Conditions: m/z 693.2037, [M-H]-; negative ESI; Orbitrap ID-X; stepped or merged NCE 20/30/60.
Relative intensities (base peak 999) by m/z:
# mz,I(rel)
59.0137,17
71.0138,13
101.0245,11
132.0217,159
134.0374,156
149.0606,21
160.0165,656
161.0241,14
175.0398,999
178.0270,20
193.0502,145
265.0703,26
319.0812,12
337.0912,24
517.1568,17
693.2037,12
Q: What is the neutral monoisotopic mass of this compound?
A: 694.2109
Q: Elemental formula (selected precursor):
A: C32H37O17-
Q: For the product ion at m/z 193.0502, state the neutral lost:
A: C22H28O13
Q: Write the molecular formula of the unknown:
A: C32H38O17
Q: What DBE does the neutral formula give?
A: 14
Q: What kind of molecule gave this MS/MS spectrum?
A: Cinnamic acids and derivatives / Hydroxycinnamic acids and derivatives
Q: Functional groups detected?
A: ester; phenol; alcohol; methoxy; glycoside; benzene ring
Q: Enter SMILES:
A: COc1cc(C=CC(=O)OCC2OC(CO)(OC3OC(CO)C(O)C(O)C3O)C(OC(=O)C=Cc3ccc(O)c(OC)c3)C2O)ccc1O
Q: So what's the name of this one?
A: helonioside A
Q: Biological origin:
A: Smilax china, Smilax bracteata, Smilax glabra
